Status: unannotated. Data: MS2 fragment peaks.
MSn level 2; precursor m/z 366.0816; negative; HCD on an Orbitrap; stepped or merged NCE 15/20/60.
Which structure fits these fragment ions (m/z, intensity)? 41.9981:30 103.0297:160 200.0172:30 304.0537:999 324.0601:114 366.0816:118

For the [M-H]- case the neutral comes to 366.0816 + 1.0073 = 367.0889 Da.
formula_candidates=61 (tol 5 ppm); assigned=C18H14FN5OS; error=-3.9 ppm; rdbe=14
How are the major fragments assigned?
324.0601 C17H11FN3OS-, loss of CH2N2
304.0537 C17H10N3OS-, loss of CH3FN2
200.0172 C11H6NOS-, loss of C7H7FN4
103.0297 C6H3N2-, loss of C12H10FN3OS
Substructures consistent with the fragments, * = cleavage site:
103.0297 *c1ccc(C#N)cn1
Taken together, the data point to Atabecestat (C18H14FN5OS; CC1(c2cc(NC(=O)c3ccc(C#N)cn3)ccc2F)C=CSC(N)=N1).
